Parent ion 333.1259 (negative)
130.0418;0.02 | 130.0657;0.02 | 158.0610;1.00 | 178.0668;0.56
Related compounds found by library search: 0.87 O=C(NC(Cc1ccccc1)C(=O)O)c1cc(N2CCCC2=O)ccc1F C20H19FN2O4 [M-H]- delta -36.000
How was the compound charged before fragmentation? [M-H]-
Molecular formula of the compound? C17H19FN2O4
Annotation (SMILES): CC(NC(=O)c1cc(N2CCCC2=O)ccc1F)(C(=O)O)C1CC1
Instrument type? Bruker timsTOF Pro 2
Which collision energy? 40 eV
CCS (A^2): 184.6
